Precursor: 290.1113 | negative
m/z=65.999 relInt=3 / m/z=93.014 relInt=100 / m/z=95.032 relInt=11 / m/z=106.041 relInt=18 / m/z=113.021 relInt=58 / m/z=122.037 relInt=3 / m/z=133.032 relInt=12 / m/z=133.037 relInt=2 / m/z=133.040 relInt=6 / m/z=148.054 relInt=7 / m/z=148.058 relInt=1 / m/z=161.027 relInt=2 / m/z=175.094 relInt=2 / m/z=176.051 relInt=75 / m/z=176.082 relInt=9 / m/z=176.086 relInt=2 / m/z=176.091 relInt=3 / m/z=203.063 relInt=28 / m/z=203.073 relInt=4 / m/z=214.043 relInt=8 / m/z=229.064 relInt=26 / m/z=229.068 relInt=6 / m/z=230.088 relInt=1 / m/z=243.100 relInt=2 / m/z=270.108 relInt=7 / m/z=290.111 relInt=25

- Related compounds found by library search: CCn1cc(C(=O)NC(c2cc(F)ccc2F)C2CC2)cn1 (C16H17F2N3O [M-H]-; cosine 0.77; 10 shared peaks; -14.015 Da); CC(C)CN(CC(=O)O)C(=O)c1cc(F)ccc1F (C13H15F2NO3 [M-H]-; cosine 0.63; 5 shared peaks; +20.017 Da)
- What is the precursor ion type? [M-H]-
- Neutral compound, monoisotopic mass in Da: 291.1183
- Candidate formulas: C7H17ClF3N7 (-0.1 ppm), C15H15F2N3O (+0.9 ppm), C8H18N7O3P (-7.9 ppm); 25 CHNOPSFCl formulas within 10 ppm
- Formula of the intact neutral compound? C15H15F2N3O
- Ring/double-bond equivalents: 9
- Proposed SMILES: Cn1cc(C(=O)NC(c2cc(F)ccc2F)C2CC2)cn1
- Library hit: N-[cyclopropyl(2,5-difluorophenyl)methyl]-1-methyl-1H-pyrazole-4-carboxamide
- MS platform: Bruker timsTOF Pro 2
- Which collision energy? stepped 20/40/60 eV
- CCS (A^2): 169.6
